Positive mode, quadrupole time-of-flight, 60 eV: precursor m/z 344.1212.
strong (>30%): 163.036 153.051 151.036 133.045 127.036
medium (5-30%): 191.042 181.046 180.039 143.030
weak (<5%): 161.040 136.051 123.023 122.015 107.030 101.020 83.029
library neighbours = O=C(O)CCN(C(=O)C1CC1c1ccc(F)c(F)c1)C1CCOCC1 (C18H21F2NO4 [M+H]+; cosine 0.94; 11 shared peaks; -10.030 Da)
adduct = [M+H]+
formula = C18H15F2N3O2
rdbe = 12
smiles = o1nc(-c2coc(C3CCC3)n2)nc1C1CC1c1ccc(F)cc1F
name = rac-3-(2-cyclobutyl-1,3-oxazol-4-yl)-5-[(1R,2R)-2-(2,4-difluorophenyl)cyclopropyl]-1,2,4-oxadiazole
